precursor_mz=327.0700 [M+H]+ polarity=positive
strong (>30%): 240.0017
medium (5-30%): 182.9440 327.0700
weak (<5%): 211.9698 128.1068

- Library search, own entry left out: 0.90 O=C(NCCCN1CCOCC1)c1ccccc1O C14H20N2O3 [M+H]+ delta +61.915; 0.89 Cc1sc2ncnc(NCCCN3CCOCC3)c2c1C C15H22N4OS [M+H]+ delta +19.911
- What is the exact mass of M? 326.0630
- Assigned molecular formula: C14H19BrN2O2
- Product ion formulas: 240.0017 C10H11BrNO+, 211.9698 C8H7BrNO+, 182.9440 C7H4BrO+
- Compound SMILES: C(CCNC(=O)c1ccccc1Br)N1CCOCC1
- Instrument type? Orbitrap ID-X
- Collision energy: 30% (normalized)
